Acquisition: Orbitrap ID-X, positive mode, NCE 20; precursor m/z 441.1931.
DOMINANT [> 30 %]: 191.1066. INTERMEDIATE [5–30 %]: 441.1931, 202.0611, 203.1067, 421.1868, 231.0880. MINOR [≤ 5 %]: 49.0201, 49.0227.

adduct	[M+H]+
formula	C23H25FN4O4
smiles	COc1cc(OC)cc(C2(F)CCN(C(=O)c3ccc(=O)n(-c4cnn(C)c4)c3)CC2)c1
